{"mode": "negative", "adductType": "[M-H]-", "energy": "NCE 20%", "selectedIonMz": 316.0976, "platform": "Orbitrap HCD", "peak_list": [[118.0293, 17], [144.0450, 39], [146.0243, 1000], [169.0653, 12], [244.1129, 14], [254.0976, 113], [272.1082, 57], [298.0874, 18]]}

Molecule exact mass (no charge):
317.1052
Looking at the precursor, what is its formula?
C20H14NO3-
Fragmentation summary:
272.1082 C19H14NO-, 254.0976 C19H12N-, 146.0243 C8H4NO2-, 144.0450 C9H6NO-
Composition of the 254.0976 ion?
C19H12N-
Assign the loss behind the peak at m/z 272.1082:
CO2
What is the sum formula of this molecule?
C20H15NO3
How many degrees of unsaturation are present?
14
What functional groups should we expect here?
lactam, ketone, alcohol, benzene ring
Compound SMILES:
O=C(CC1(O)C(=O)Nc2ccccc21)c1ccc2ccccc2c1
